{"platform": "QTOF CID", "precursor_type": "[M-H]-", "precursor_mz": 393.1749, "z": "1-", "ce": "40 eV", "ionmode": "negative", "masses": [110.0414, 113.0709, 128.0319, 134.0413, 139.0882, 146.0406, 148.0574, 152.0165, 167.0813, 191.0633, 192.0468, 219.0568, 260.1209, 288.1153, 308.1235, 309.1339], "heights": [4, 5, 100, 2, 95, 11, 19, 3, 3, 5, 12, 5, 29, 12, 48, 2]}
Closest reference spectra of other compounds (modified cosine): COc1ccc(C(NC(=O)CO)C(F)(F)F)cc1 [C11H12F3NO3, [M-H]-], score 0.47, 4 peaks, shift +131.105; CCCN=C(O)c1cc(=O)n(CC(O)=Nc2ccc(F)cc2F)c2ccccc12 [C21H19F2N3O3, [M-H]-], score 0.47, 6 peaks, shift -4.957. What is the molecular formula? C19H24F2N4O3. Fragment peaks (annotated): 308.1235 C15H16F2N3O2-; 288.1153 C15H15FN3O2-; 260.1209 C14H15FN3O-; 139.0882 C7H11N2O-; 128.0319 C6H4F2N-. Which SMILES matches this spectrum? CC(C)NC(=O)N1CCCC1C(=O)NC1CCN(c2c(F)cccc2F)C1=O.
